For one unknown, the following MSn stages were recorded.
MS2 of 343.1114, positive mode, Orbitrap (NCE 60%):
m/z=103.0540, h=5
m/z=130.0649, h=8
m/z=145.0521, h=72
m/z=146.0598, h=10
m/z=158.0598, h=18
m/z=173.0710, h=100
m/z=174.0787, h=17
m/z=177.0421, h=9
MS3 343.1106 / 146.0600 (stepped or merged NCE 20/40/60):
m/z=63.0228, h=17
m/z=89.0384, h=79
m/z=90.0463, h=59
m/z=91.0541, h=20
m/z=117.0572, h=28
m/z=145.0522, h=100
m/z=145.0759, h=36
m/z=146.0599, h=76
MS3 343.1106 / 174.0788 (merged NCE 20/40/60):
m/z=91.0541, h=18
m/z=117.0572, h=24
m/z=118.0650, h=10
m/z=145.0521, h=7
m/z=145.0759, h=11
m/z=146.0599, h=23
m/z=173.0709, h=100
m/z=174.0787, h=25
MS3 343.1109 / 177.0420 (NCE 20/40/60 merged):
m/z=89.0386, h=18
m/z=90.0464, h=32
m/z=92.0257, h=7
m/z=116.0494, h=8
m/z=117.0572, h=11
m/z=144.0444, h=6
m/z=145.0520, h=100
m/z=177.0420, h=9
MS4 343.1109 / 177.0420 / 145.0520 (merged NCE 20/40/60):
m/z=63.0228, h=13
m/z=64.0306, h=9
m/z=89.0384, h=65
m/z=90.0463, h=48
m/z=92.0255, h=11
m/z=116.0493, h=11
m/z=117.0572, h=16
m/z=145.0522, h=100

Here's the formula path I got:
C18H19N2O3S+, minus C9H11NO2S gives C9H8NO+
C18H19N2O3S+, minus C8H9O2S gives C10H10N2O+
What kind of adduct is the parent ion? [M+H]+
Based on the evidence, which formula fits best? C18H18N2O3S
Assigned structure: Cc1ccc(S(=O)(=O)NCc2cncc(-c3ccco3)c2)cc1C
